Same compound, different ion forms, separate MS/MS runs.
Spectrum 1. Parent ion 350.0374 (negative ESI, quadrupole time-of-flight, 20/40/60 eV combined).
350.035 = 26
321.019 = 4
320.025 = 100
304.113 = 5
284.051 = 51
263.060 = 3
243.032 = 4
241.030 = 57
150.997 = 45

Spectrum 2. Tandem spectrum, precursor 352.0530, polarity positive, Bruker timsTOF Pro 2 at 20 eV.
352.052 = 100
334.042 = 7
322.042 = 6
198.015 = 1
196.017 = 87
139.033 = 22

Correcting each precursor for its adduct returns 351.0447 from 350.0374 as [M-H]-, 351.0457 from 352.0530 as [M+H]+.
1. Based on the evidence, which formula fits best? C15H14ClN3O3S
2. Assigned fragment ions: from the [M-H]- precursor, 320.025 C14H11ClN3O2S-; 284.051 C14H10N3O2S-; 150.997 C6H3N2OS-
3. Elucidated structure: CC(=O)Nc1ccc(Cl)c(C(=O)Nc2nc3c(s2)COCC3)c1
